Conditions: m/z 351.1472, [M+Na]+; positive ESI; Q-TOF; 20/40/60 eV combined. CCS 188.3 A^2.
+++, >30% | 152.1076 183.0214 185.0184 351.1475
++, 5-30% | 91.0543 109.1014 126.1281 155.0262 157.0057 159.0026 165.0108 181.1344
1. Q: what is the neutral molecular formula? C14H24N4O3S
2. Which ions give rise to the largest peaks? 183.0214 C7H7N2O2S+; 152.1076 C9H14NO+; 126.1281 C8H16N+; 109.1014 C8H13+; 91.0543 C7H7+
3. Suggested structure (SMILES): CCn1cc(S(=O)(=O)N2CCN(CC(O)C3CC3)CC2)cn1
